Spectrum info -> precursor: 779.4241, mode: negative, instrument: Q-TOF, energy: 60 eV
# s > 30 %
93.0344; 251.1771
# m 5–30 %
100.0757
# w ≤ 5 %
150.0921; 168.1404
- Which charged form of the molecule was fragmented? [2M-H]-
- Top-ranked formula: C21H30N2O5
- Elemental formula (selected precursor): C42H59N4O10-
- In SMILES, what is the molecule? CC(C)(C)C(=O)N1CCC(C(=O)NC(C)(COc2ccccc2)C(=O)O)CC1
